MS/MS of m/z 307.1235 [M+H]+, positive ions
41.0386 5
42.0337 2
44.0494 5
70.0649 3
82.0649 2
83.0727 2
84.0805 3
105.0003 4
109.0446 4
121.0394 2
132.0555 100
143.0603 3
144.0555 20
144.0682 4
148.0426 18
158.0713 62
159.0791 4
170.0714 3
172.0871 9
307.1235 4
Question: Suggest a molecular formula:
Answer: C14H18N4O2S
Question: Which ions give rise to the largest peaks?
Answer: 158.0713 C9H8N3+; 144.0555 C8H6N3+; 132.0555 C7H6N3+
Question: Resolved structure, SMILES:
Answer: CN(CC1CN(c2cccc(C#N)n2)C1)S(=O)(=O)C1CC1
Question: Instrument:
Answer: Orbitrap ID-X
Question: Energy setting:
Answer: NCE 45
